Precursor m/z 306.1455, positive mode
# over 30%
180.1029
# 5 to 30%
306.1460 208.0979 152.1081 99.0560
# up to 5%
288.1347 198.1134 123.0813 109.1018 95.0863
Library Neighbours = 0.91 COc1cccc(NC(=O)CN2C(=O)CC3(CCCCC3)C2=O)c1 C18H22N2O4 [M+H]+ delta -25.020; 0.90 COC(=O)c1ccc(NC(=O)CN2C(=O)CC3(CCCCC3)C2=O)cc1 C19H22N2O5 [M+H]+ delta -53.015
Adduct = [M+H]+
Candidate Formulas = C15H19N3O4 (+2.2 ppm), C11H23F3NO3P (+4.8 ppm), C9H21F2N3O6 (-5.3 ppm), C15H19F4NO (-6.7 ppm); 26 CHNOPSFCl formulas within 10 ppm
Formula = C15H19N3O4
Smiles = C1CCCC2(C1)CC(=O)N(CC(=O)Nc1cc(C)on1)C2=O
Instrument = Bruker timsTOF Pro 2
Collision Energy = 20 eV
Ccs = 173.6
